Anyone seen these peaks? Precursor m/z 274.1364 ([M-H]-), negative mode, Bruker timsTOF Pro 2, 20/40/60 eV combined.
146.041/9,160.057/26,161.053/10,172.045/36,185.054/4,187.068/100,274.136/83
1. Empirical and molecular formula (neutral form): C15H18FN3O
2. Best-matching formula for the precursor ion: C15H17FN3O-
3. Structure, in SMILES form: CCN(C)C(=O)C(C)Nc1ccnc2cc(F)ccc12
